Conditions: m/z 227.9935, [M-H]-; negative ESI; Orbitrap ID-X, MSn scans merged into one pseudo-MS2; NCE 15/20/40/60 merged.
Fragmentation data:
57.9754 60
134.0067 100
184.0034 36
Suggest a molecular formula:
C9H5F2NO2S
Which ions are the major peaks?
184.0034 C8H4F2NS-; 134.0067 C7H4NS-
Structural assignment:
O=C(O)C(F)(F)c1nc2ccccc2s1
Exam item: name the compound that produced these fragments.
2-(1,3-benzothiazol-2-yl)-2,2-difluoroacetic acid
